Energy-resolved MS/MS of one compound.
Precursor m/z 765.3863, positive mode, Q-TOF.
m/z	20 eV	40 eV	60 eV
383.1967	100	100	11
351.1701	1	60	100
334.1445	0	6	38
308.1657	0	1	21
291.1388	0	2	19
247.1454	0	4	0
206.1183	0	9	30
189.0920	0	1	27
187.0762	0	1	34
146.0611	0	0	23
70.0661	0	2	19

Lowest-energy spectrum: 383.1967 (C22H27N2O4+) on top. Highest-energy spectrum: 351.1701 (C21H23N2O3+) on top.
adduct: [2M+H]+
formula: C22H26N2O4
smiles: COCc1cccc(CNC(=O)N2CCCC2c2cccc3c2OCCO3)c1
